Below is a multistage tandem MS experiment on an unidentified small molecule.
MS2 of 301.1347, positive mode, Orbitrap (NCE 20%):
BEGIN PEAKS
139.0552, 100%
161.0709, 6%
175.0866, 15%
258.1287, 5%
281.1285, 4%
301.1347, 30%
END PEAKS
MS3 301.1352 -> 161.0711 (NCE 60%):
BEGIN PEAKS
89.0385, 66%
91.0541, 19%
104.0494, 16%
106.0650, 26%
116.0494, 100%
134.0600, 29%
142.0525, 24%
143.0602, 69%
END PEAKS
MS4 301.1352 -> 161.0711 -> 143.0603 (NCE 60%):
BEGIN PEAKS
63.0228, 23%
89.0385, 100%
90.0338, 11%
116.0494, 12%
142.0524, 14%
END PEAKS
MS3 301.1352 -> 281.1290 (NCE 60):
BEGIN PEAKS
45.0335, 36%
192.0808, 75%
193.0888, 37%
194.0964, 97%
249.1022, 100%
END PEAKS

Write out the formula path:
C17H18FN2O2+ -(C8H9FO)-> C9H9N2O+ -(H2O)-> C9H7N2+
C17H18FN2O2+ -(FH)-> C17H17N2O2+
{"adduct": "[M+H]+", "formula": "C17H17FN2O2", "smiles": "c1c(NCc2cccc(OC)c2F)ccc2c1C(=O)NCC2"}
